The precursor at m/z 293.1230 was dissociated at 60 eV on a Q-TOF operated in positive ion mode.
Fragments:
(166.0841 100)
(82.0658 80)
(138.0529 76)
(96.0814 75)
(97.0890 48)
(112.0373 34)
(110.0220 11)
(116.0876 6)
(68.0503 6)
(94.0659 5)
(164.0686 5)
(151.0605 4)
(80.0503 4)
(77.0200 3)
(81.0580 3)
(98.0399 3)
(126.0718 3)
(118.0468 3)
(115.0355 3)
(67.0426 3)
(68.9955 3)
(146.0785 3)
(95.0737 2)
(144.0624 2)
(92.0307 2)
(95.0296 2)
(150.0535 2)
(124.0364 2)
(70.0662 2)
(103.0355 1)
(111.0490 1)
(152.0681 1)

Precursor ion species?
[M+H]+
So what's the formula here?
C11H15F3N4O2
Functional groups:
amide, tertiary amine, piperidine, trifluoromethyl
Can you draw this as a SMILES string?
Cc1nc(C(=O)NC2CCC(C(F)(F)F)N(C)C2)no1
